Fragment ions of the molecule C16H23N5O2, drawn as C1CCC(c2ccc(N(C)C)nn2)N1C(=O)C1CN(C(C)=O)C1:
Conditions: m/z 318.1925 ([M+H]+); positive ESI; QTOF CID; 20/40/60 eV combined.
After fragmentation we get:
    318.1933 Th / 100 C16H24N5O2+
    259.1559 Th / 21 C14H19N4O+
    214.0971 Th / 4 C12H12N3O+
    193.1454 Th / 12 C10H17N4+
    190.0980 Th / 9 C10H12N3O+
    176.1190 Th / 87 C10H14N3+
    174.1030 Th / 9 C10H12N3+
    164.1183 Th / 5 C9H14N3+
    161.0952 Th / 17
    160.0876 Th / 7 C9H10N3+
    133.0763 Th / 14 C8H9N2+
    131.0607 Th / 8 C8H7N2+
    124.0873 Th / 5 C6H10N3+
    106.0653 Th / 6 C7H8N+
Ion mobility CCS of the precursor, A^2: 167.0
